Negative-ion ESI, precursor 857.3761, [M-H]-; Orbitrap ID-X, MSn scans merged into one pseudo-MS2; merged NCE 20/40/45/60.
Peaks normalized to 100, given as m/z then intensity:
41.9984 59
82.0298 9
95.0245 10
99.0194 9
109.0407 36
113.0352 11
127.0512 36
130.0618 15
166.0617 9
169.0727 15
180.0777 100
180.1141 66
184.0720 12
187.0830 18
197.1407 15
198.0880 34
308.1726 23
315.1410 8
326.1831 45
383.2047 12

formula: C33H54N12O15
fragments: 326.1831 C14H24N5O4-; 180.1141 C9H14N3O-; 180.0777 C8H10N3O2-; 109.0407 C5H5N2O-; 41.9984 CNO-
diagnostic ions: 41.9984 = cyanate
smiles: CC(NC(=O)C1CCC(=O)N1)C(=O)NC(CCCCN)C(=O)NC(CO)C(=O)NC(CCC(N)=O)C(=O)NCC(=O)NCC(=O)NC(CO)C(=O)NC(CC(N)=O)C(=O)O
name: Nonathymulin
